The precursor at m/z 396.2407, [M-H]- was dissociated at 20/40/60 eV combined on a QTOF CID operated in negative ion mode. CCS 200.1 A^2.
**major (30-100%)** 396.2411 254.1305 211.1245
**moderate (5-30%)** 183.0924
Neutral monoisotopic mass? 397.2478
Formulas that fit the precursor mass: C14H33ClFN9O (-0.2 ppm), C22H31N5O2 (+0.5 ppm), C17H34F3N5S (-1.8 ppm); 35 CHNOPSFCl formulas within 10 ppm
What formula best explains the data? C22H31N5O2
Identify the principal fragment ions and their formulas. 254.1305 C15H16N3O-, 211.1245 C14H15N2-, 183.0924 C12H11N2-
Structural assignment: O=C(NC(c1nc2ccccc2[nH]1)C1CCCCC1)N1CC(N2CCC(O)C2)C1
Compound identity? N-[(1H-1,3-benzodiazol-2-yl)(cyclohexyl)methyl]-3-[(3R)-3-hydroxypyrrolidin-1-yl]azetidine-1-carboxamide
